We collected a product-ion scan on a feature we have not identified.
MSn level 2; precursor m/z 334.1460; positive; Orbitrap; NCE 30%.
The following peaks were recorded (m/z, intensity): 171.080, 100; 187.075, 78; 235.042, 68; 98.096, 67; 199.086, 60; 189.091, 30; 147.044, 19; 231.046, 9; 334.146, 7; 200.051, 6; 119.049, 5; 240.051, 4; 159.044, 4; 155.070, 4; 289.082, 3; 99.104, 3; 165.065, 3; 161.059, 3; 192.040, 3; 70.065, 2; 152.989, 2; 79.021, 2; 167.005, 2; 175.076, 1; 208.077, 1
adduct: [M+H]+
formula: C18H23NO3S
smiles: CCOc1ccc2cc(S(=O)(=O)N3CCCCCC3)ccc2c1
